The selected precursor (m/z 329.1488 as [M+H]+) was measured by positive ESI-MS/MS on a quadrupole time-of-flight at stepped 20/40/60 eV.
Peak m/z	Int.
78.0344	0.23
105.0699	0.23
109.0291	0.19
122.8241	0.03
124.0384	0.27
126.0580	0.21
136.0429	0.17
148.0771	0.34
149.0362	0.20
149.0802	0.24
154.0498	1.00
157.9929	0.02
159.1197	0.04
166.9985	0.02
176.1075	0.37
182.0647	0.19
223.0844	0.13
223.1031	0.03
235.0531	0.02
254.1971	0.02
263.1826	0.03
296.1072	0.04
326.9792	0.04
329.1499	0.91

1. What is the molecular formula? C18H20N2O4
2. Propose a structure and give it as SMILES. CCOc1ccc2c(c1)CCN(C(=O)c1c[nH]c(=O)cc1OC)C2
3. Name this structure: 5-(6-ethoxy-1,2,3,4-tetrahydroisoquinoline-2-carbonyl)-4-methoxy-1,2-dihydropyridin-2-one
